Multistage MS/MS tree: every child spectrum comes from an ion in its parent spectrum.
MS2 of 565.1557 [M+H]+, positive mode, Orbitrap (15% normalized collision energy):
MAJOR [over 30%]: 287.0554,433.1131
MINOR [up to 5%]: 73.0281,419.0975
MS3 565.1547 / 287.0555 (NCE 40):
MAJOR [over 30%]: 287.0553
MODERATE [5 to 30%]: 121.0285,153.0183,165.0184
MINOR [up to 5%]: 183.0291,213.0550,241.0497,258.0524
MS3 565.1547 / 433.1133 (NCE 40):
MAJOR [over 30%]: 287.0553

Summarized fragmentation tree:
C26H29O14+, minus C11H18O8 gives C15H11O6+
C26H29O14+, minus C5H8O4 gives C21H21O10+
formula: C26H28O14
class: Phenylpropanoids and polyketides > Flavonoids > Flavonoid glycosides
name: Kaenpferol 3-xyloside 7-rhamnoside
smiles: O1CC(O)C(O)C(O)C1Oc1c(-c2ccc(O)cc2)oc2cc(OC3OC(C)C(O)C(O)C3O)cc(O)c2c1=O
